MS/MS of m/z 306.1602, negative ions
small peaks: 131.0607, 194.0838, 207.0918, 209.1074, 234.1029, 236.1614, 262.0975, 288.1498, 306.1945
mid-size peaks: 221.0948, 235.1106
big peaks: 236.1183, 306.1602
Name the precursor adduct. [M-H]-. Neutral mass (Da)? 307.1685. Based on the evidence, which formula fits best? C19H21N3O. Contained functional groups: amide, benzene ring, imidazole. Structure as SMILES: CCCC(=O)Nc1cc(-c2nc3ccc(C)cc3[nH]2)ccc1C. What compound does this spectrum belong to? N-[2-METHYL-5-(6-METHYL-1H-1,3-BENZODIAZOL-2-YL)PHENYL]BUTANAMIDE. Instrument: Orbitrap ID-X. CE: stepped or merged NCE 20/45/60.
